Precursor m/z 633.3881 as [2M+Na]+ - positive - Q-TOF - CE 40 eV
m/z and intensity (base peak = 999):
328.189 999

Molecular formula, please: C18H27NO3
What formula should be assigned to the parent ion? C36H54N2NaO6+
What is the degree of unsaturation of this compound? 6
